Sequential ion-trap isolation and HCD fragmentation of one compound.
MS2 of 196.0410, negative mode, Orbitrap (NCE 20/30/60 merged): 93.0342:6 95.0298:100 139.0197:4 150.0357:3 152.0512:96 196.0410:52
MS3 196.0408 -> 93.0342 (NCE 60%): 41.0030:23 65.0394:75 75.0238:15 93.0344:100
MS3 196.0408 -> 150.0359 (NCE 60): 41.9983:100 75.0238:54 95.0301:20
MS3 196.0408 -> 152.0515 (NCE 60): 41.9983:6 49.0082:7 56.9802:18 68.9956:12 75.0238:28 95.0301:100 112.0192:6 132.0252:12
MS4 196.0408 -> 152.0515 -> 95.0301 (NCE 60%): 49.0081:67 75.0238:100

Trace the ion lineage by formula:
C9H7FNO3- -(CH2O2)-> C8H5FNO-
C9H7FNO3- -(CO2)-> C8H7FNO- -(C2H3NO)-> C6H4F-
Adduct: [M-H]-
Formula: C9H8FNO3
Smiles: O=C(O)CNC(=O)c1ccc(F)cc1
Name: p-Fluorohippuric acid
